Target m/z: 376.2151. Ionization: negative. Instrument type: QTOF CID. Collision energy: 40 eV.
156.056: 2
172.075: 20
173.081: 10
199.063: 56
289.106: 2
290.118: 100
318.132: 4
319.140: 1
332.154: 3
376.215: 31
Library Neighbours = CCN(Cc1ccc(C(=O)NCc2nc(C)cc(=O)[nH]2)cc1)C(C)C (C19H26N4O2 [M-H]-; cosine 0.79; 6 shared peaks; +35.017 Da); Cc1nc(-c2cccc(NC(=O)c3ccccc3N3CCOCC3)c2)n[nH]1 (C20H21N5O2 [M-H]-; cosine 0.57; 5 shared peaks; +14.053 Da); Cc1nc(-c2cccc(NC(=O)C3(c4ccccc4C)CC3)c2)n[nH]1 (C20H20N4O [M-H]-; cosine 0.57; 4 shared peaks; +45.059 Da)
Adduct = [M-H]-
Formula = C22H27N5O
Fragments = 332.154 C19H18N5O-; 290.118 C17H14N4O-; 199.063 C10H7N4O-; 172.075 C11H10NO-
Rdbe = 12
Smiles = c1(C(=O)Nc2cccc(-c3n[nH]c(C)n3)c2)ccc(CN(CC)C(C)C)cc1
Name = 4-{[ethyl(propan-2-yl)amino]methyl}-N-[3-(5-methyl-1H-1,2,4-triazol-3-yl)phenyl]benzamide
